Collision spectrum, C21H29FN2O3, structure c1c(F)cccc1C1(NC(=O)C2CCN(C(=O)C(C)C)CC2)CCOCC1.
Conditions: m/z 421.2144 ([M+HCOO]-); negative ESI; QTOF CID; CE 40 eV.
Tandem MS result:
high [over 30%]: m/z 375.208 [C21H28FN2O3-]
mid [5 to 30%]: m/z 86.061 [C4H8NO-] 154.124 [C9H16NO-] 249.161 [C14H21N2O2-] 288.140 [C17H19FNO2-]
low [up to 5%]: m/z 197.129 [C10H17N2O2-] 305.167 [C17H22FN2O2-]
CCS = 205.1
